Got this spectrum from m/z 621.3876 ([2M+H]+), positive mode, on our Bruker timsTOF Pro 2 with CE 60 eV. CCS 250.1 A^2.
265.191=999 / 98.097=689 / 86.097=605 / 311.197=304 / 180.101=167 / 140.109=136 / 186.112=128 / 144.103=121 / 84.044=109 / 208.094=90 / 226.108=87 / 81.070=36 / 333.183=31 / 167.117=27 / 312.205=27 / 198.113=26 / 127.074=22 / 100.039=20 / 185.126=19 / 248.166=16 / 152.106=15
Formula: C16H26N2O4
Fragments: 311.197 C16H27N2O4+, 265.191 C15H25N2O2+, 180.101 C10H14NO2+, 98.097 C6H12N+, 86.097 C5H12N+
Groups: carboxylic acid; amide; lactam
Smiles: CC(C)CN1CC(C(=O)NC2(C(=O)O)CCCCC2)CC1=O
